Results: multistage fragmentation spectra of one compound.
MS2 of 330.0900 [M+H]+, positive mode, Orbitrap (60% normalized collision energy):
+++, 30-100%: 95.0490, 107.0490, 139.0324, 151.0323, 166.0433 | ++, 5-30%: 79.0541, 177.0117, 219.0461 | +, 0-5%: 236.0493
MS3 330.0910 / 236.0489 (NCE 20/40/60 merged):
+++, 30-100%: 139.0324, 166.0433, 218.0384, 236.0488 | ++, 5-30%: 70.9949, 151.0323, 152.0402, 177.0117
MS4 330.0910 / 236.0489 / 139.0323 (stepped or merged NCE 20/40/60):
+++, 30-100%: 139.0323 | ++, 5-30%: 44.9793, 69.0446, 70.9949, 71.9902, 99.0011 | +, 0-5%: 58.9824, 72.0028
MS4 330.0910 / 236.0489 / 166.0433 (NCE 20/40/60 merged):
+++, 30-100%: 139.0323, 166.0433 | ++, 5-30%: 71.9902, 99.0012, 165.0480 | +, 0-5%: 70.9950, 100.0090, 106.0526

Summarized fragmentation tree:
C16H16N3O3S+, minus C6H6O gives C10H10N3O2S+, minus C4H3NO2 gives C6H7N2S+
C16H16N3O3S+, minus C6H6O gives C10H10N3O2S+, minus C3H2O2 gives C7H8N3S+
Which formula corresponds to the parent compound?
C16H15N3O3S
Proposed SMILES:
Cc1nc2scc(C)n2c(=O)c1NC(=O)COc1ccccc1
